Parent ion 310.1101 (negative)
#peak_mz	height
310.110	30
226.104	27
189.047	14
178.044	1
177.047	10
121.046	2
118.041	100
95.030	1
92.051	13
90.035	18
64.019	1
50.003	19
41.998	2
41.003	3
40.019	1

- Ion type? [M-H]-
- State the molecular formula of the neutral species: C16H14FN5O
- Precursor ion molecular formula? C16H13FN5O-
- Product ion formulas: 177.047 C9H6FN2O-, 118.041 C6H4N3-
- Functional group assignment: amide, benzene ring, aryl fluoride
- Inferred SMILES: CC(=NNC(=O)Cn1nc2ccccc2n1)c1ccc(F)cc1
- Instrument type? Orbitrap ID-X, MSn scans merged into one pseudo-MS2
- Collision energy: stepped or merged NCE 20/30/40/60
